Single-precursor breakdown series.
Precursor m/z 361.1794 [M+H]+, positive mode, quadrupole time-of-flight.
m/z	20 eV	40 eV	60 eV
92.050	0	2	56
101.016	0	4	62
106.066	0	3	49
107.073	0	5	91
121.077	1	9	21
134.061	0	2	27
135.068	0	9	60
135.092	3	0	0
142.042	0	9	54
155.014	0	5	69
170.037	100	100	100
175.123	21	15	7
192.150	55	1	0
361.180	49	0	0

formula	C19H25ClN4O
smiles	c1c(C(C)NC2CCN(Cc3ccccn3)CC2)cnc(OC)c1Cl
